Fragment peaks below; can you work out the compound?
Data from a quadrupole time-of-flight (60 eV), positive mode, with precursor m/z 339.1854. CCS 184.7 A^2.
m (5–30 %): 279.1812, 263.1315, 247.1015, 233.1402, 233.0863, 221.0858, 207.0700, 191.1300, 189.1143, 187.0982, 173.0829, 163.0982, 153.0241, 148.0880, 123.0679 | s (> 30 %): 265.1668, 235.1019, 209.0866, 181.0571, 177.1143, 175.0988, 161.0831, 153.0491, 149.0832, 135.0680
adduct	[M+H]+
formula	C16H26N4O2S
smiles	COCC1CN(c2cc(N3CCSCC3)ncn2)CC(C)(C)O1
